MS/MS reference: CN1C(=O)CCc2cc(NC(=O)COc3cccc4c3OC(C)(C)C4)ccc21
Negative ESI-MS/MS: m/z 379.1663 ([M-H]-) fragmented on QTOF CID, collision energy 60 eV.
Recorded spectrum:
#mz, Relative intensity
321.161, 41
306.137, 134
305.130, 51
291.114, 89
277.135, 184
163.077, 999
161.048, 41
160.064, 21
148.053, 121
146.061, 35
135.082, 23
122.037, 50
108.022, 211
Collision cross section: 204.4
